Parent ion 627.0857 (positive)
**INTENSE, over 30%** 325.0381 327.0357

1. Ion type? [2M+Na]+
2. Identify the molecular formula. C12H15ClN2O3S
3. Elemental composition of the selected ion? C24H30Cl2N4NaO6S2+
4. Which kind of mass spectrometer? Bruker timsTOF Pro 2
5. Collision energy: 20 eV
6. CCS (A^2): 236.7
